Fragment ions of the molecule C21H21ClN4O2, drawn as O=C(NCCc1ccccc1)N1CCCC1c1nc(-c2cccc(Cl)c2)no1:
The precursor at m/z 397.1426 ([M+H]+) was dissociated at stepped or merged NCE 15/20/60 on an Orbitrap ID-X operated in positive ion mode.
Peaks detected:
>30% | 70.065 [C4H8N+]; 250.074 [C12H13ClN3O+]
5-30% | 397.143 [C21H22ClN4O2+]; 179.001 [C8H4ClN2O+]
<5% | 217.134 [C13H17N2O+]
